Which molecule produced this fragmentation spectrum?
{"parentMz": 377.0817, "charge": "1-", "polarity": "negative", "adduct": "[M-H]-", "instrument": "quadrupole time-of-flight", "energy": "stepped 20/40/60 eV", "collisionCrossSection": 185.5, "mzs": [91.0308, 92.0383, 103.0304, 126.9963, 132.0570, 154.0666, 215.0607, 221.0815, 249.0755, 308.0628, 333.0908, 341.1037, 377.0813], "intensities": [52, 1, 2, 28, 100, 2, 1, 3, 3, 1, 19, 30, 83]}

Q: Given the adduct [M-H]-, what is the neutral mass? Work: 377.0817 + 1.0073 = 378.0890 Da.
Accurate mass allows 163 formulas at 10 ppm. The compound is C20H15ClN4O2 (+1.6 ppm, 15 rings plus double bonds).
With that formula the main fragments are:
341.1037 C20H13N4O2-, loss of hydrogen chloride (ClH)
333.0908 C19H14ClN4-, loss of CO2
132.0570 C7H6N3-, loss of C13H8ClNO2
126.9963 C6H4ClO-, loss of C14H10N4O
Here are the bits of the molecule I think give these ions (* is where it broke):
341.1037 *c1ccccc1Oc1ccccc1NC(=O)c1ccc2nnc(C)n2c1
132.0570 *c1ccc2nnc(C)n2c1
126.9963 *Oc1ccccc1Cl
The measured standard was N-[2-(2-chlorophenoxy)phenyl]-3-methyl-[1,2,4]triazolo[4,3-a]pyridine-6-carboxamide (C20H15ClN4O2), SMILES c1ccc(NC(=O)c2ccc3nnc(C)n3c2)c(Oc2ccccc2Cl)c1.
